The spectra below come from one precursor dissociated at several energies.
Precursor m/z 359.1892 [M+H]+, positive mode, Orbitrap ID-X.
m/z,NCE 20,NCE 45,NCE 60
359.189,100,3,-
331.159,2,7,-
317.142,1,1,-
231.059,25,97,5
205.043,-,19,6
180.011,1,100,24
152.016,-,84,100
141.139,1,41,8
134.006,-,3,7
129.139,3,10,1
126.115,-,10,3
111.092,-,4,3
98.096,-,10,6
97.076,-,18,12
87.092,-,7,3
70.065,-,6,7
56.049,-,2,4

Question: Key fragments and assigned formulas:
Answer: 231.059 C12H11N2OS+; 205.043 C10H9N2OS+; 141.139 C8H17N2+; 126.115 C7H14N2+; 97.076 C5H9N2+
Question: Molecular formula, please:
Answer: C19H26N4OS
Question: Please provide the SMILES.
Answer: CC(C)N1CCN(C2CCN(C(=O)c3nccc4ccsc34)C2)CC1
